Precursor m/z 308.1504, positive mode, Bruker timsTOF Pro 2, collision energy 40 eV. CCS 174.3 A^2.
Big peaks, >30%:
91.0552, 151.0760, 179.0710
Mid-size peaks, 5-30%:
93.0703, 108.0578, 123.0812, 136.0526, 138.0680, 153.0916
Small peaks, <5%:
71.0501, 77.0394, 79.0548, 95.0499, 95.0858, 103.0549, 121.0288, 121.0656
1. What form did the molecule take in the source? [M+H]+
2. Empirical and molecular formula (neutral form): C16H21NO5
3. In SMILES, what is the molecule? COc1cc(C(=O)NC(CC(=O)O)C2CC2)cc(OC)c1C
